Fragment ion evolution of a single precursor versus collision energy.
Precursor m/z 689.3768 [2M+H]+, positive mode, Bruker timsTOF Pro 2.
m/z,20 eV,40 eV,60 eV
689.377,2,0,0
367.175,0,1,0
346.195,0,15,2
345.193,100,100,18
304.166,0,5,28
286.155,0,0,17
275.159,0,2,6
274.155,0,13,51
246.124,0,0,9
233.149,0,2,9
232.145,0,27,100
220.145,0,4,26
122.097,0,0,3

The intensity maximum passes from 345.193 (C18H25N4O3+) at low energy to 232.145 (C13H18N3O+) at high energy.
Anyone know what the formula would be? C18H24N4O3. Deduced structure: CC(=O)N1CC(C(=O)N2CC3CCCC3(c3nnc(C4CC4)o3)C2)C1.
